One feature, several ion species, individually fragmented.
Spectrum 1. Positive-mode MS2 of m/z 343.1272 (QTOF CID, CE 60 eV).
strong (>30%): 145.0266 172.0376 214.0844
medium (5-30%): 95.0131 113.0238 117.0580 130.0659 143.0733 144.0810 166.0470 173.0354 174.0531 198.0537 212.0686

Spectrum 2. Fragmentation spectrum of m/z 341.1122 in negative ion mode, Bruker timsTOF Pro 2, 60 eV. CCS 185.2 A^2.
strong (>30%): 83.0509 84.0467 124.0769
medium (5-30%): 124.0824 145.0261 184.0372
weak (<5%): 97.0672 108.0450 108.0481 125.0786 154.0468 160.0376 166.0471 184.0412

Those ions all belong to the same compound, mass 342.1199 from 343.1272 as [M+H]+; 342.1195 from 341.1122 as [M-H]-.
Formula: C16H17F3N2O3
Fragments: from the [M+H]+ precursor, 214.0844 C11H11F3N+; 174.0531 C8H7F3N+; 172.0376 C8H5F3N+; 145.0266 C7H4F3+; 95.0131 C5H3O2+
Smiles: O=C(O)C1(C(=O)NC2CCN(c3ccc(C(F)(F)F)cc3)C2)CC1
